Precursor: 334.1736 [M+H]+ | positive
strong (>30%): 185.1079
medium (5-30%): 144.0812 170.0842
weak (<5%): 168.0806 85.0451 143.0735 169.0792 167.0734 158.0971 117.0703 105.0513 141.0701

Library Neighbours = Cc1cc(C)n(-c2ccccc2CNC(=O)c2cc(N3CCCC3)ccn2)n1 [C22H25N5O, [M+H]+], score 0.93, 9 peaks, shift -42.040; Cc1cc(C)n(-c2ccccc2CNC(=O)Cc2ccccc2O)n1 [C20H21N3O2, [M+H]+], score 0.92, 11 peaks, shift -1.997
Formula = C18H21F2N3O
Fragments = 170.0842 C11H10N2+, 168.0806 C12H10N+, 144.0812 C10H10N+
Rdbe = 9
Smiles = Cc1cc(C)n(-c2ccccc2CNC(=O)C2CCC(F)(F)C2)n1
Instrument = Bruker timsTOF Pro 2
Collision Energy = 40 eV
Ccs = 176.8
